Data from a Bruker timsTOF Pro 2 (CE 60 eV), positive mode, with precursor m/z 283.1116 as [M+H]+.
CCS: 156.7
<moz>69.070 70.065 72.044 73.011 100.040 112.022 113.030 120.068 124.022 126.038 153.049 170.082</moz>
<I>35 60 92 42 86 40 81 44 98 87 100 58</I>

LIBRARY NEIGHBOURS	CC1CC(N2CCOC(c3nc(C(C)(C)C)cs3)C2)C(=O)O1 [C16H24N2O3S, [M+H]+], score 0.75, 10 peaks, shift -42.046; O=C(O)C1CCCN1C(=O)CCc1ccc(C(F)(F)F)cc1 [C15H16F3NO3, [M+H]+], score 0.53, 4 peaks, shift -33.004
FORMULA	C13H18N2O3S
PRECURSOR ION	C13H19N2O3S+
GROUPS	lactone, tertiary amine, morpholine, thiazole
SMILES	Cc1csc(C2CN(C3CC(C)OC3=O)CCO2)n1
